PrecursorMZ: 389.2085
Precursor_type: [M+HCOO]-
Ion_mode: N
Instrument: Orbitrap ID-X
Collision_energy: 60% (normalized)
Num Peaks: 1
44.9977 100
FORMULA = C20H28N2O3
GROUPS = amide; lactam; alcohol; benzene ring; pyrrolidine
SMILES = Cc1ccc(CN2C(=O)CCC2C(=O)N2CCCC2CC(C)O)cc1
